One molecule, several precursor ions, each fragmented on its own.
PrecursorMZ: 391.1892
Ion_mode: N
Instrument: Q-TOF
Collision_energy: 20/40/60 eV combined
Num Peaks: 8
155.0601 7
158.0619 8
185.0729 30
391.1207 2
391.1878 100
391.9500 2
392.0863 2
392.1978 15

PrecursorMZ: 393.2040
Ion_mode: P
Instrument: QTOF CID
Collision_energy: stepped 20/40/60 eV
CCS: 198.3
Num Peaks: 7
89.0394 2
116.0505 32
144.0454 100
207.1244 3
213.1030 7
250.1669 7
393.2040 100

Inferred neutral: 392.1965 from 391.1892 as [M-H]-, 392.1967 from 393.2040 as [M+H]+
Neutral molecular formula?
C21H24N6O2
Top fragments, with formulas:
from the [M+H]+ precursor, 250.1669 C12H20N5O+; 213.1030 C13H13N2O+; 207.1244 C10H15N4O+; 144.0454 C9H6NO+; 116.0505 C8H6N+
What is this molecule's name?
4-{4-[6-(morpholin-4-yl)pyrimidin-4-yl]piperazine-1-carbonyl}-1H-indole
Give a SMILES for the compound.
C1COCCN1c1cc(N2CCN(C(=O)c3cccc4[nH]ccc34)CC2)ncn1
